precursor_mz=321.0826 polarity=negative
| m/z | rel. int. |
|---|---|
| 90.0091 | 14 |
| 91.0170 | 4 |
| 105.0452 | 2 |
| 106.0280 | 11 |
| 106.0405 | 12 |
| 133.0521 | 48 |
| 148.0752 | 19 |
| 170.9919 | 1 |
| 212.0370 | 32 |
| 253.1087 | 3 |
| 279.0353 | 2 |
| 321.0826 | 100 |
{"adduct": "[M-H]-", "neutral_mass": "322.0900", "formula": "C14H15FN4O2S", "smiles": "CC(C)n1cc(C#N)c(NS(=O)(=O)Cc2ccccc2F)n1", "instrument": "Bruker timsTOF Pro 2", "collision_energy": "20/40/60 eV combined", "ccs": "174.1"}
